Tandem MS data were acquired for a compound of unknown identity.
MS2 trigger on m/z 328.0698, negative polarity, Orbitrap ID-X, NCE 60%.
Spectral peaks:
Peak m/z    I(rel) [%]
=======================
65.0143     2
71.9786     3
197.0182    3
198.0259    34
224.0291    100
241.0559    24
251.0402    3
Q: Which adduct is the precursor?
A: [M-H]-
Q: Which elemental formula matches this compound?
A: C15H15N5S2
Q: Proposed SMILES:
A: CCNC(=S)NNc1ncnc2scc(-c3ccccc3)c12
